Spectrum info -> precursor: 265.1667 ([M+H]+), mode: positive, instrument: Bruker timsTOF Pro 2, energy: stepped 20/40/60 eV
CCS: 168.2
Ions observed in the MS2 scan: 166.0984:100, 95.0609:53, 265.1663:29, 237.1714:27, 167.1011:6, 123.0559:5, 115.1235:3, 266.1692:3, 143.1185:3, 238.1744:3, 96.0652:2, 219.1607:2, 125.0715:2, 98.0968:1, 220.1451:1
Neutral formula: C13H20N4O2. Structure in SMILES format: CCCC1C(=O)NCCN1C(=O)Cc1cnn(C)c1.
